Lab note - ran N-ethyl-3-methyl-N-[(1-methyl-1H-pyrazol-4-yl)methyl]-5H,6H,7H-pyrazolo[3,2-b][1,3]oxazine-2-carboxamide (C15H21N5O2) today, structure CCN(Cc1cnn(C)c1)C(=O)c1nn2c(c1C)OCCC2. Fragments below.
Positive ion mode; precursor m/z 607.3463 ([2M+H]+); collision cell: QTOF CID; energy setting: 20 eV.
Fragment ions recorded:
[95.061,8] C5H7N2+
[208.108,5] C10H14N3O2+
[233.140,2]
[304.177,100] C15H22N5O2+
Ion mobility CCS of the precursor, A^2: 240.9
